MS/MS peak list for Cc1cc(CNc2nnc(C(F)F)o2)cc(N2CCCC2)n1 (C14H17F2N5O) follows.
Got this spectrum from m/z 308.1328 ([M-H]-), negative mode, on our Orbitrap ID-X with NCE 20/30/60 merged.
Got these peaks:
Short (0-5%): 57.001 84.996 215.129 | Medium (5-30%): 268.120 288.127 308.133 | Tall (30-100%): 133.009
